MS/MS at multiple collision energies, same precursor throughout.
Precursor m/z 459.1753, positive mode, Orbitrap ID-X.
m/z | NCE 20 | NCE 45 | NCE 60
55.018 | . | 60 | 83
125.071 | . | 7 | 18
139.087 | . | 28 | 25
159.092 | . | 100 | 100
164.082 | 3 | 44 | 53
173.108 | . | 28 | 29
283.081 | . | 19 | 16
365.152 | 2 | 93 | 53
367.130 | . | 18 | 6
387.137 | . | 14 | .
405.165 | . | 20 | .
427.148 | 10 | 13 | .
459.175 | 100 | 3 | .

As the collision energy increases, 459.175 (C22H22F3N6O2+) gives way to 159.092 (C10H11N2+) as the dominant ion.
ADDUCT	[M+H]+
FRAGMENTS	427.148 C21H18F3N6O+; 405.165 C19H20F3N6O+; 387.137 C21H16FN6O+; 365.152 C19H18FN6O+; 283.081 C12H10F3N4O+; 159.092 C10H11N2+; 139.087 C7H11N2O+; 125.071 C6H9N2O+
FORMULA	C22H21F3N6O2
SMILES	C=CC(=O)Nc1cc(C)ccc1Nc1nc(Nc2cc(OC)ncc2C)ncc1C(F)(F)F
